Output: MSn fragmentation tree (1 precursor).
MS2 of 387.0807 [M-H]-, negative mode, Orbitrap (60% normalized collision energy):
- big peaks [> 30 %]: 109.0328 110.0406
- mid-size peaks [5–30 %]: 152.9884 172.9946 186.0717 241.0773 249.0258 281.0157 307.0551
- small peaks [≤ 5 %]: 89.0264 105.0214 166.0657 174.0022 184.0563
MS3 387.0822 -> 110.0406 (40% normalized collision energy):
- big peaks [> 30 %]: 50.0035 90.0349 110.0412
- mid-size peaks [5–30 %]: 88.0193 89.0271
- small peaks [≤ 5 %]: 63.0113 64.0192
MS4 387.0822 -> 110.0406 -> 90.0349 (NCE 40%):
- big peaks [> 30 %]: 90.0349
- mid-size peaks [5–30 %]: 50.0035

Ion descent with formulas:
C19H16FN2O4S- -(C13H11NO4S)-> C6H5FN- -(FH)-> C6H4N-
1. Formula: C19H17FN2O4S
2. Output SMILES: CN(Cc1ccco1)C(=O)c1cccc(S(=O)(=O)Nc2ccccc2F)c1
